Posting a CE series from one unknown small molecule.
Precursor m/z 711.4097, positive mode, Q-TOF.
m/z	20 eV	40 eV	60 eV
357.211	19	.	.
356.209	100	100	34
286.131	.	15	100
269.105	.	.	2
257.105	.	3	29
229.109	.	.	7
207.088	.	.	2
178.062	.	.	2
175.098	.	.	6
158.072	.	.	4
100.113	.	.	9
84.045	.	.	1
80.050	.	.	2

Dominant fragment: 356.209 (C19H26N5O2+) at low energy, 286.131 (C14H16N5O2+) at high energy.
- How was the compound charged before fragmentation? [2M+H]+
- Write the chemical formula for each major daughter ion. 356.209 C19H26N5O2+; 286.131 C14H16N5O2+; 257.105 C13H13N4O2+
- Based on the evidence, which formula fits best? C19H25N5O2
- Which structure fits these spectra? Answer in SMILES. CCC(CC)N1CC(C(=O)Nc2cnn(Cc3ccncc3)c2)CC1=O
